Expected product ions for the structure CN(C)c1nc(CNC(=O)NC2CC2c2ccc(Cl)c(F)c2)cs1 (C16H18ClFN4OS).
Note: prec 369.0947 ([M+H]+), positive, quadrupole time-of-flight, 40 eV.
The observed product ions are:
97.0765 (79) (C5H9N2+)
114.0375 (22)
141.0486 (999) (C6H9N2S+)
CCS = 189.2
